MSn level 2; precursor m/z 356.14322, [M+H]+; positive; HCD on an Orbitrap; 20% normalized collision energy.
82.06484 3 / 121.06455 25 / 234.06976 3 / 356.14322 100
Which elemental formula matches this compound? C19H21N3O2S. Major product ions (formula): 121.06455 C8H9O+. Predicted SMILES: COc1cccc(CN2CCC(c3nnc(-c4ccsc4)o3)CC2)c1.
